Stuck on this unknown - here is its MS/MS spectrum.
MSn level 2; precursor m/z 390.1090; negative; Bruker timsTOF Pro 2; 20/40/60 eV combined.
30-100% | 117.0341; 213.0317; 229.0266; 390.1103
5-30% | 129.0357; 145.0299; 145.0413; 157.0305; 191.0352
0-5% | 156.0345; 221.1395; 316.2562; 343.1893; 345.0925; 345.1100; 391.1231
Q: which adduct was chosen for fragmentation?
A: [M-H]-
Q: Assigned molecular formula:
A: C21H17N3O5
Q: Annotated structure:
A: CCCOc1ccc(-c2nonc2NC(=O)c2cc3ccccc3oc2=O)cc1
Q: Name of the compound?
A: 2-oxo-N-[4-(4-propoxyphenyl)-1,2,5-oxadiazol-3-yl]-2H-chromene-3-carboxamide
